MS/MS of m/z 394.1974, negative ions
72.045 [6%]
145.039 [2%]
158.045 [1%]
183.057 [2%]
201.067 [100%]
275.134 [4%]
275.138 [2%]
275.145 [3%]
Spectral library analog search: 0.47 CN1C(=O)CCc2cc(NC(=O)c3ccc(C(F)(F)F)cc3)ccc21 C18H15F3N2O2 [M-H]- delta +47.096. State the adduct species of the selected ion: [M+HCOO]-. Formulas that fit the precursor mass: C13H28ClN7O2 (-0.3 ppm), C18H30ClF2NO (+2.3 ppm), C18H27N3O4 (-2.7 ppm); 28 CHNOPSFCl formulas within 10 ppm. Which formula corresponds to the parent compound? C18H27N3O4. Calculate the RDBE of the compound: 7. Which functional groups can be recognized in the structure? amide; alcohol; pyridine; piperidine. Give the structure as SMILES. CNC(=O)CC1(O)CCCN(C(=O)c2cccnc2OCC(C)C)C1. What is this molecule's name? 2-{3-hydroxy-1-[2-(2-methylpropoxy)pyridine-3-carbonyl]piperidin-3-yl}-N-methylacetamide. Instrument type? Bruker timsTOF Pro 2. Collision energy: 40 eV. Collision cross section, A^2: 191.9.
